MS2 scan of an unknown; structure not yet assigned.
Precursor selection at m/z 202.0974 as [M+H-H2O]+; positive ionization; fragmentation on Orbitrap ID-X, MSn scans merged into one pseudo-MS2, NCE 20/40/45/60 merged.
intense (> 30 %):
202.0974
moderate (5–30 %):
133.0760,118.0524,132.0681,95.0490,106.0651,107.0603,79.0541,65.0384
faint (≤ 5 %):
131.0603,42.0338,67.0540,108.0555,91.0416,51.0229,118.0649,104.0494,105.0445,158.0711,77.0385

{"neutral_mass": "219.1008", "precursor_ion": "C11H12N3O+", "fragments": "106.0651 C7H8N+; 79.0541 C6H7+", "formula": "C11H13N3O2", "rdbe": "7", "groups": "carboxylic acid; pyrazole", "smiles": "Cc1cc(C(=O)O)c(C)n1-c1cnn(C)c1"}
